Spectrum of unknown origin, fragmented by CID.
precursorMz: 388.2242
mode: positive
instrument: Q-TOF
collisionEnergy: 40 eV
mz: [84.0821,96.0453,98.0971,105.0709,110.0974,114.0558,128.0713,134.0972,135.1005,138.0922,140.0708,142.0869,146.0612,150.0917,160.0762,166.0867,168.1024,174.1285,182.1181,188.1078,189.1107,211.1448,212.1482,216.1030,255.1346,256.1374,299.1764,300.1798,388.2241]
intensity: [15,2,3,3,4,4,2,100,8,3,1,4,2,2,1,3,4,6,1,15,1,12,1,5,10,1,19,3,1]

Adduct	[M+H]+
Formula	C21H29N3O4
Name	2-({1-[1-(2,3-dimethylphenyl)-5-oxopyrrolidine-3-carbonyl]piperidin-4-yl}(methyl)amino)acetic acid
Smiles	Cc1cccc(N2CC(C(=O)N3CCC(N(C)CC(=O)O)CC3)CC2=O)c1C
